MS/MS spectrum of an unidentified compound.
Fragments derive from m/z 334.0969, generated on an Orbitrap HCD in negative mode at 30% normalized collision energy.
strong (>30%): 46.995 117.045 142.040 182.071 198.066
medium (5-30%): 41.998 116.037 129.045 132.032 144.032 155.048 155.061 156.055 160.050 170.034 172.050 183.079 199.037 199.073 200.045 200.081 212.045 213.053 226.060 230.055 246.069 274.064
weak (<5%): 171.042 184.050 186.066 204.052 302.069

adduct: [M-H]-
formula: C14H17N5O3S
class: Amino acids, peptides, and analogues
smiles: COC(=O)C(CCSC)NC(=O)c1cccc(-n2cnnn2)c1
